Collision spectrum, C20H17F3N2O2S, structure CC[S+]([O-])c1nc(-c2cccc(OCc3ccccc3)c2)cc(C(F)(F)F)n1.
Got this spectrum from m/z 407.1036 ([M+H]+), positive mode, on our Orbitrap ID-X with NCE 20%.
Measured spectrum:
91.0537(70%) (C7H7+)
151.0571(9%)
347.0996(4%)
379.0721(100%) (C18H14F3N2O2S+)
407.1042(13%) (C20H18F3N2O2S+)
